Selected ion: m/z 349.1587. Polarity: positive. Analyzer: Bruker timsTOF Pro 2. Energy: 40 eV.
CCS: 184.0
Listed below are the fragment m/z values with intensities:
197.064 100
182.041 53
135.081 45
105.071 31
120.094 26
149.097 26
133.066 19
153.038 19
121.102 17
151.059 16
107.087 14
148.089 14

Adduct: [M+H]+
Neutral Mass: 348.1508
Precursor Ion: C18H25N2O3S+
Fragments: 197.064 C10H13O2S+, 182.041 C9H10O2S+, 153.038 C8H9OS+, 149.097 C10H13O+, 135.081 C9H11O+, 133.066 C9H9O+, 120.094 C9H12+, 105.071 C8H9+
Formula: C18H24N2O3S
Rdbe: 8
Groups: aniline nitrogen, sulfonamide, benzene ring, pyridine
Smiles: CCOc1cc(C)c(C(C)C)cc1S(=O)(=O)Nc1ncccc1C
